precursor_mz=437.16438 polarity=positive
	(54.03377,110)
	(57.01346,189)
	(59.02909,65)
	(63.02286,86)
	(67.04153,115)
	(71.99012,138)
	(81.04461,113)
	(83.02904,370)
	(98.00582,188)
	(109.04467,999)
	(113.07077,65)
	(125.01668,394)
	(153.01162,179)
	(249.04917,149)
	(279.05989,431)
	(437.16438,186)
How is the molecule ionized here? [M+H]+. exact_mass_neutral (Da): 436.1581. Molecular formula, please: C20H25FN4O4S. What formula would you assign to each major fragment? 279.05989 C13H12FN2O2S+, 153.01162 C6H5N2OS+, 125.01668 C5H5N2S+, 109.04467 C7H6F+, 98.00582 C4H4NS+. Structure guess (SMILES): c1cc(Cn2c(CO)cnc2SCC(=O)N2CCN(C(=O)OCC)CC2)ccc1F. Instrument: Orbitrap ID-X, MSn scans merged into one pseudo-MS2. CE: merged NCE 20/30/40/60.
